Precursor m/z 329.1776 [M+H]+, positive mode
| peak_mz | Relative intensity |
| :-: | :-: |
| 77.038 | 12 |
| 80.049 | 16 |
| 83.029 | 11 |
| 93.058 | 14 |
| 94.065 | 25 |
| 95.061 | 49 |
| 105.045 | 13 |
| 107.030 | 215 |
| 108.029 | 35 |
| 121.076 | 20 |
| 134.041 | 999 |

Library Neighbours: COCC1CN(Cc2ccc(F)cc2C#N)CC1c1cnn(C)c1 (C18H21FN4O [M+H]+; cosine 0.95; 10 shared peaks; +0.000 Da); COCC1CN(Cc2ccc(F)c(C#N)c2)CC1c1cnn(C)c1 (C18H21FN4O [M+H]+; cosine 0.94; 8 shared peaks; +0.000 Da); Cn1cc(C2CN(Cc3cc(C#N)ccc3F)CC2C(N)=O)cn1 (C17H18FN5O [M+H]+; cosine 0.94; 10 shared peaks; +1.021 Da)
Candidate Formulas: C18H21FN4O (+1.2 ppm), C8H19F3N10O (+2.4 ppm), C17H26ClFN2O (-4.4 ppm), C10H22F2N6O4 (+9.9 ppm); 41 CHNOPSFCl formulas within 10 ppm
Formula: C18H21FN4O
Smiles: n1cc(C2CN(Cc3cc(C#N)ccc3F)CC2COC)cn1C
Instrument: Bruker timsTOF Pro 2
Collision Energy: 60 eV
Ccs: 182.4
